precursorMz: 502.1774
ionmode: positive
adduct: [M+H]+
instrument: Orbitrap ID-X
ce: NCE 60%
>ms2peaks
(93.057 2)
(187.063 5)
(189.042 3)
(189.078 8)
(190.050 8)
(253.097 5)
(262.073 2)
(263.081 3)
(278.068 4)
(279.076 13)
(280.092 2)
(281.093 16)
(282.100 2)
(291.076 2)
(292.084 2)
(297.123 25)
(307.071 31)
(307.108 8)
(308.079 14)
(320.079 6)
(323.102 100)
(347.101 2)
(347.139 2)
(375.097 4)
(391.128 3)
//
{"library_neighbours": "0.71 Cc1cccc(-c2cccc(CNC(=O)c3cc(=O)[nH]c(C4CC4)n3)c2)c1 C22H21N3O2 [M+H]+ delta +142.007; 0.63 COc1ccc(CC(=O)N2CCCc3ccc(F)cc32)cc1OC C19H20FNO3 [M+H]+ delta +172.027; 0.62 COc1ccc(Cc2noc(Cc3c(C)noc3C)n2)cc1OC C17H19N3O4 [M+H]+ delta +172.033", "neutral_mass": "501.1700", "candidate_formulas": "C28H24FN3O5 (+0.2 ppm), C15H35Cl2F2N7OS2 (+2.3 ppm), C22H26F3N3O7 (-4.3 ppm); 176 CHNOPSFCl formulas within 5 ppm", "formula": "C28H24FN3O5", "fragments": "323.102 C18H15N2O4+; 308.079 C17H12N2O4+; 307.071 C17H11N2O4+; 297.123 C17H17N2O3+; 279.076 C16H11N2O3+", "smiles": "COc1cc2nccc(Oc3ccc(NC(=O)C4(C(=O)Nc5ccc(F)cc5)CC4)cc3)c2cc1OC", "name": "Cabozantinib"}
